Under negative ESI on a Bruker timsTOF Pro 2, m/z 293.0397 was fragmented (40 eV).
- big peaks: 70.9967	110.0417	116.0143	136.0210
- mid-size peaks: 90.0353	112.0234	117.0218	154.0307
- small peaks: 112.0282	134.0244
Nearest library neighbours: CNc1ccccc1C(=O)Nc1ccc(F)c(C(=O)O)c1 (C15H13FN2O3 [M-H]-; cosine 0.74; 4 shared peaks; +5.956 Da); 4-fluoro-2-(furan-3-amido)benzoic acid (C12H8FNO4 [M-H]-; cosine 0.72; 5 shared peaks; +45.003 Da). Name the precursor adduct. [M-H]-. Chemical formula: C13H11FN2O3S. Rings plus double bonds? 9. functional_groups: carboxylic acid; amide; benzene ring; thiazole; aryl fluoride. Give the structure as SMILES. Cc1nc(CC(=O)Nc2ccc(C(=O)O)c(F)c2)cs1.
